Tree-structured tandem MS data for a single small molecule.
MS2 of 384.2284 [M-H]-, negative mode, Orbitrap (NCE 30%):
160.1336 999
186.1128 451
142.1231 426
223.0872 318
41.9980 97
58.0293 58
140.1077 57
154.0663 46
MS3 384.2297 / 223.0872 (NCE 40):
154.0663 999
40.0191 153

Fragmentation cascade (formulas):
C22H30N3O3-, minus C8H19NO2 gives C14H11N2O-
Formula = C22H31N3O3
Smiles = CC(NC(=O)NC(CO)CC(O)C(C)(C)C)c1ccc(-c2ccncc2)cc1
Name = 3-(1,4-dihydroxy-5,5-dimethylhexan-2-yl)-1-{1-[4-(pyridin-4-yl)phenyl]ethyl}urea
